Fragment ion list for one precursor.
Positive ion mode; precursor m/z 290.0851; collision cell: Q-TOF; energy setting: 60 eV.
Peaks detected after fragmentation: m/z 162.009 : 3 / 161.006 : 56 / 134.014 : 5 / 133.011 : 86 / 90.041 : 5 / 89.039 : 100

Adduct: [M+H]+
Neutral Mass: 289.0773
Precursor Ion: C15H16NO3S+
Fragments: 161.006 C9H5OS+, 133.011 C8H5S+
Formula: C15H15NO3S
Rdbe: 9
Groups: carboxylic acid; amide; benzene ring; piperidine; thiophene
Smiles: O=C(O)C1CCN(C(=O)c2csc3ccccc23)CC1
